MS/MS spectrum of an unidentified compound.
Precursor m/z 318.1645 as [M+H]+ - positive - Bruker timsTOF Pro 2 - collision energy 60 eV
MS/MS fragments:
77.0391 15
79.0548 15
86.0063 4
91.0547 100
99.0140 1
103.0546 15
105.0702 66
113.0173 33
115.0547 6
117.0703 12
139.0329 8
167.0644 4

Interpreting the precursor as [M+H]+ gives M = 318.1645 - 1.0073, i.e. 317.1572 Da.
Mass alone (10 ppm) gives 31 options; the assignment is C17H23N3OS, error +3.3 ppm, RDBE 8.
Working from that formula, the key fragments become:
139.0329 C6H7N2S+, loss of C11H17NO
117.0703 C9H9+, loss of C8H15N3OS
115.0547 C9H7+, loss of C8H17N3OS
113.0173 C4H5N2S+, loss of C13H19NO
105.0702 C8H9+, loss of C9H15N3OS
103.0546 C8H7+, loss of C9H17N3OS
91.0547 C7H7+, loss of C10H17N3OS; benzyl/tropylium
79.0548 C6H7+, loss of C11H17N3OS
77.0391 C6H5+, loss of C11H19N3OS; phenyl
Substructures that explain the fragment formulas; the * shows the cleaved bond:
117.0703 *CCC(*)c1ccccc1
115.0547 *CCC(*)c1ccccc1
105.0702 *CC(*)c1ccccc1
103.0546 *CC(*)c1ccccc1
Assigned: (3R)-3-phenyl-3-{[1-(1,3-thiazol-2-yl)piperidin-4-yl]amino}propan-1-ol / C17H23N3OS / OCCC(NC1CCN(c2nccs2)CC1)c1ccccc1
Alternative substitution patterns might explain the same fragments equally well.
